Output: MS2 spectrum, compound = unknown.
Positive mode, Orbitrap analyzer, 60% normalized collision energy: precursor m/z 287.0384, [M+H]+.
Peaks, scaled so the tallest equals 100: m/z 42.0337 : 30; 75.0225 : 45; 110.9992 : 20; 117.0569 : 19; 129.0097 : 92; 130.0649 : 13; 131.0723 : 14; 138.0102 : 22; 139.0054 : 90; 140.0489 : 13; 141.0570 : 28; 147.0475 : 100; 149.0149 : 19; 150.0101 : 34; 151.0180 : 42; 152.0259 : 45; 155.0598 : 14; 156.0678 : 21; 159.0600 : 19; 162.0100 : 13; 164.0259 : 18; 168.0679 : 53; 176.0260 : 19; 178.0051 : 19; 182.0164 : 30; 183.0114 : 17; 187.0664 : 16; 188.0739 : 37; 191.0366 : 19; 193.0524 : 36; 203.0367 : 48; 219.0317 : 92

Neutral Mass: 286.0321
Precursor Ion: C12H10ClF2N2O2+
Fragments: 219.0317 C11H8ClN2O+; 203.0367 C11H8ClN2+; 75.0225 C6H3+
Formula: C12H9ClF2N2O2
Rdbe: 8
Groups: carboxylic acid, benzene ring, pyrazole, aryl chloride
Smiles: c1ccc(-n2nc(C)c(C(=O)O)c2C(F)F)cc1Cl
